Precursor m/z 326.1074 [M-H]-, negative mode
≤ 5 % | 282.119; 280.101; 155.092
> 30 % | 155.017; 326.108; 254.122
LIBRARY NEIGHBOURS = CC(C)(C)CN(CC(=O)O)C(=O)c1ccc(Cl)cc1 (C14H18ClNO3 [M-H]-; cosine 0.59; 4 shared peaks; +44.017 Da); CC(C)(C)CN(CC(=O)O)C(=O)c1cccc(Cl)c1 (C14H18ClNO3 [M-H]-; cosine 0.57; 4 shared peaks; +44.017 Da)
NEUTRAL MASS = 327.1140
CANDIDATE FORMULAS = C11H17F4N5S (+1.8 ppm), C15H21NO5S (+1.9 ppm), C16H22FNOS2 (+6.1 ppm), C19H13N5O (+8.2 ppm), C8H13F4N9O (-9.9 ppm); 49 CHNOPSFCl formulas within 10 ppm
FORMULA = C15H21NO5S
PRECURSOR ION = C15H20NO5S-
FRAGMENTS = 282.119 C14H20NO3S-, 254.122 C13H20NO2S-, 155.017 C7H7O2S-
RDBE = 6
SMILES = CC(C)(C)CN(CC(=O)O)C(=O)c1ccc(S(C)(=O)=O)cc1
INSTRUMENT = Bruker timsTOF Pro 2
COLLISION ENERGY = 20 eV
CCS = 180.1
